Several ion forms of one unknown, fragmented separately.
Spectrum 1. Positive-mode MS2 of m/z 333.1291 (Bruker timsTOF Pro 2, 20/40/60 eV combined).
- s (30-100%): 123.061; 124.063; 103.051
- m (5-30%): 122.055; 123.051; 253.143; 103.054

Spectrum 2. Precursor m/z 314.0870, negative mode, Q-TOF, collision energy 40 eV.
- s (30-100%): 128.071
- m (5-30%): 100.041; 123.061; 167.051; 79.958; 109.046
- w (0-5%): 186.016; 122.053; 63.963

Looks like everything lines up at 315.0953 from 333.1291 as [M+NH4]+; 315.0943 from 314.0870 as [M-H]- neutral.
formula: C14H18FNO4S
fragments: from the [M+NH4]+ precursor, 123.061 C8H8F+, 103.054 C8H7+
smiles: Cc1ccc(CS(=O)(=O)N(CC(=O)O)C2CCC2)cc1F
